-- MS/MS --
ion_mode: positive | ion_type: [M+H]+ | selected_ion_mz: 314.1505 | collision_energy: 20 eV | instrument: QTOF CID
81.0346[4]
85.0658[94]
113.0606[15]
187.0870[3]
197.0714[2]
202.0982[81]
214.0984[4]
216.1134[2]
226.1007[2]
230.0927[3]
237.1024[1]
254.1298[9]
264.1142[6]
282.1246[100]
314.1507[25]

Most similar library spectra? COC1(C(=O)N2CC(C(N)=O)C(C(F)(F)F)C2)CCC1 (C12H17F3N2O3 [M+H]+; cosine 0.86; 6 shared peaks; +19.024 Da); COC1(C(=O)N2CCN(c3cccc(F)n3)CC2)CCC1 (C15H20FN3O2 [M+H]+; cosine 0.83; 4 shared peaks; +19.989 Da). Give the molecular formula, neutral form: C17H19N3O3. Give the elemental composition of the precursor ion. C17H20N3O3+. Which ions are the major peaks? 282.1246 C16H16N3O2+; 264.1142 C16H14N3O+; 254.1298 C15H16N3O+; 202.0982 C11H12N3O+; 85.0658 C5H9O+. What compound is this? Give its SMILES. c1(-c2noc(C3(OC)CCC3)n2)cccc(N2CCCC2=O)c1.
